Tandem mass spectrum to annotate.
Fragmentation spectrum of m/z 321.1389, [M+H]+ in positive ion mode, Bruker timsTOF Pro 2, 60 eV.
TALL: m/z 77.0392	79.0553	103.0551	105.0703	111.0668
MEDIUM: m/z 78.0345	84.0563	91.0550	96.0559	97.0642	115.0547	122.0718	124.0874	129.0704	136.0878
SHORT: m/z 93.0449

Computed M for [M+H]+: 321.1389 - 1.0073 = 320.1316
Mass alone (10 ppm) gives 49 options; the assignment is C15H20N4O2S, error +2.9 ppm, RDBE 8.
How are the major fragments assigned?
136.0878 C7H10N3+, loss of C8H11NO2S
111.0668 C4H7N4+, loss of C11H14O2S
105.0703 C8H9+, loss of C7H12N4O2S
103.0551 C8H7+, loss of C7H14N4O2S
84.0563 C3H6N3+, loss of C12H15NO2S
79.0553 C6H7+, loss of C9H14N4O2S
77.0392 C6H5+, loss of C9H16N4O2S; phenyl
On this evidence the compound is N-[(4-cyclopropyl-5-methyl-4H-1,2,4-triazol-3-yl)methyl]-3-ethylbenzene-1-sulfonamide (C15H20N4O2S), SMILES n1(C2CC2)c(C)nnc1CNS(=O)(=O)c1cccc(CC)c1.
